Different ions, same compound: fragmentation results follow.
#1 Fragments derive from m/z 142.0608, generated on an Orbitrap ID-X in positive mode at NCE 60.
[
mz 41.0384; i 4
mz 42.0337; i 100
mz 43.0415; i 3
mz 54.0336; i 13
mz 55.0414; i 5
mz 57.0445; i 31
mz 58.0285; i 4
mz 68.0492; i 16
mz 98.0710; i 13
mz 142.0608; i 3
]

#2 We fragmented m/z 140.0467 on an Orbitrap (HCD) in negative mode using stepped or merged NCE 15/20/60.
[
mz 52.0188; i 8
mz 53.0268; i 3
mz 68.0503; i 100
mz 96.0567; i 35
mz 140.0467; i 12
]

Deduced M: 141.0535 from 142.0608 as [M+H]+; 141.0540 from 140.0467 as [M-H]-.
Q: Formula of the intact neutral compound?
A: C5H7N3O2
Q: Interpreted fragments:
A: from the [M+H]+ precursor, 98.0710 C4H8N3+
Q: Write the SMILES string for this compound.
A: Cc1nnn(C)c1C(=O)O
